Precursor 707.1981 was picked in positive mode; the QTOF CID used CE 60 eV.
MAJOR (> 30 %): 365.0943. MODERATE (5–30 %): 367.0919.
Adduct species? [2M+Na]+
Mass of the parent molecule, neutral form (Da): 342.1038
Molecular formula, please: C18H18N2O3S
